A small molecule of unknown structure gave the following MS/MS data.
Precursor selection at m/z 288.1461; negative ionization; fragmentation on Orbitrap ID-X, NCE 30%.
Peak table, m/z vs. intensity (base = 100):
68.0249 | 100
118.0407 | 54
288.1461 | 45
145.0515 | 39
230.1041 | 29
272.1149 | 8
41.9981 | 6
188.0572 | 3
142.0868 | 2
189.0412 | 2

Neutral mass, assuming [M-H]-: 288.1461 + 1.0073 = 289.1534 Da.
Considering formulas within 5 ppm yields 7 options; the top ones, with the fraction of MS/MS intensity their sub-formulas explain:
C14H27NOS2 -0.1 ppm, 16%
C9H20ClN9 +1.2 ppm, 53%
C14H19N5O2 -1.7 ppm, 100%
C9H19F4N5O +2.8 ppm, 14%
C13H23NO6 +2.9 ppm, 3%
The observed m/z 41.9981 matches CNO-, which is contained in C14H19N5O2 and absent from C9H20ClN9.
Fragment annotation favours C14H19N5O2, with a -1.7 ppm error and RDBE of 8.
Consistent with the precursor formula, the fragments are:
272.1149 C13H14N5O2-, loss of CH4
230.1041 C11H12N5O-, loss of C3H6O
188.0572 C8H6N5O-, loss of C6H12O
145.0515 C7H5N4-, loss of C7H13NO2
68.0249 C2H2N3-, loss of C12H16N2O2
41.9981 CNO-, loss of C13H18N4O; cyanate
Give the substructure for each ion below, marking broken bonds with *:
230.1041 *C(C)(C)NC(=O)c1ccc(-n2cncn2)nc1
188.0572 *NC(=O)c1ccc(-n2cncn2)nc1
145.0515 *c1ccc(-n2cncn2)nc1
68.0249 *n1cncn1
The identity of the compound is CC(C)(O)C(C)(C)NC(=O)c1ccc(-n2cncn2)nc1, formula C14H19N5O2.
